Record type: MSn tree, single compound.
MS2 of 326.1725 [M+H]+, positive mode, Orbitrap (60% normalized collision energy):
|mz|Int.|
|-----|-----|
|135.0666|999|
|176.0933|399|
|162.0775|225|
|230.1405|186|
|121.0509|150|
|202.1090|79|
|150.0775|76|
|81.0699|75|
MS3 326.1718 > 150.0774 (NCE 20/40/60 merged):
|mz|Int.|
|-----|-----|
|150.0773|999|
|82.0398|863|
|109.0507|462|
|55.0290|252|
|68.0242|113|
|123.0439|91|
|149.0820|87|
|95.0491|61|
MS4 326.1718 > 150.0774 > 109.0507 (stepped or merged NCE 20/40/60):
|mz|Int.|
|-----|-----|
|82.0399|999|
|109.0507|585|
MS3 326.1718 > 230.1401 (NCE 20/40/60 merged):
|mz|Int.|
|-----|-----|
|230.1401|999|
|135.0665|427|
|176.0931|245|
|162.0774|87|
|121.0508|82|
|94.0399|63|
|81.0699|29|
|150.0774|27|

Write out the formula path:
C16H20N7O+ -(C10H12N2O)-> C6H8N5+ -(C2H3N)-> C4H5N4+
C16H20N7O+ -(C4H4N2O)-> C12H16N5+
- Best-fit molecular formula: C16H19N7O
- Can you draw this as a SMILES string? Cc1nnc2c(N3CCCC(COc4ncccn4)C3)nccn12
